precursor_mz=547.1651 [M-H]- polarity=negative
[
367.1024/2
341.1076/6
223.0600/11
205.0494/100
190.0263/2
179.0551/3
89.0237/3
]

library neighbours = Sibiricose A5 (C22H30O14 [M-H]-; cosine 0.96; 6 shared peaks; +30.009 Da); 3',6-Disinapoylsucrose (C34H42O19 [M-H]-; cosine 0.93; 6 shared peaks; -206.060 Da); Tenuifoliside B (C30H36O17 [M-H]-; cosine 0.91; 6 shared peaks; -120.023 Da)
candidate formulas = C36H27ClF2O (+1.0 ppm), C21H28N10O4S2 (-2.3 ppm), C23H32O15 (-3.2 ppm); 305 CHNOPSFCl formulas within 5 ppm
formula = C23H32O15
name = Sibiricose A6
smiles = COc1cc(C=CC(=O)OC2C(O)C(CO)OC2(CO)OC2OC(CO)C(O)C(O)C2O)cc(OC)c1O
reported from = Polygala tenuifolia, Polygala sibirica and 2 more
instrument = Orbitrap ID-X
collision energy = NCE 30%
